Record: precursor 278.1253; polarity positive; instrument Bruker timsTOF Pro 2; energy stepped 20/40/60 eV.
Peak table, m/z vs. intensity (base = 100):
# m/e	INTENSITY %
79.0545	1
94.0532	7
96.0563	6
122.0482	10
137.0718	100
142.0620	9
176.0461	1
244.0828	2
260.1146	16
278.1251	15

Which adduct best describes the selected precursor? [M+H]+. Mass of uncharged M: 277.1175. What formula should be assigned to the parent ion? C12H16N5O3+. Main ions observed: 260.1146 C12H14N5O2+, 142.0620 C5H8N3O2+, 137.0718 C7H9N2O+, 96.0563 C4H6N3+, 94.0532 C5H6N2+. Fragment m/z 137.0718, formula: C7H9N2O+. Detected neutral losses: H2O (water) to 260.1146. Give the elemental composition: C12H15N5O3. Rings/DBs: 8. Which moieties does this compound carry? carboxylic acid, amide, pyrazole. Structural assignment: CC(C)c1cc(C(=O)Nc2ccn(CC(=O)O)n2)n[nH]1.
